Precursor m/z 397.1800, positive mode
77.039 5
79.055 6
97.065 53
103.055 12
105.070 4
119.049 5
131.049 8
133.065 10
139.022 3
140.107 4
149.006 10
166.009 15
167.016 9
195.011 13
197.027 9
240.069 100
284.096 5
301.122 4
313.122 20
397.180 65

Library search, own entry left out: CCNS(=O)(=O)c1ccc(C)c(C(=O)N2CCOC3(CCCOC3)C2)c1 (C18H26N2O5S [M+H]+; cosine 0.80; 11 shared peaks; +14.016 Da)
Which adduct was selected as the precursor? [M+H]+
Anyone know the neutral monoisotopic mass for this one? 396.1719
Provide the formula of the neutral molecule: C19H28N2O5S
Which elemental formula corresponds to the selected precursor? C19H29N2O5S+
Fragment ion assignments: 313.122 C14H21N2O4S+, 240.069 C11H14NO3S+, 195.011 C9H7O3S+, 166.009 C8H6O2S+, 97.065 C6H9O+
Proposed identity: 5-{1,8-dioxa-4-azaspiro[5.5]undecane-4-carbonyl}-N,N,2,3-tetramethylbenzene-1-sulfonamide
SMILES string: C1COCC2(C1)CN(C(=O)c1cc(C)c(C)c(S(=O)(=O)N(C)C)c1)CCO2
Instrument: Bruker timsTOF Pro 2
CE: 20/40/60 eV combined
CCS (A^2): 192.7
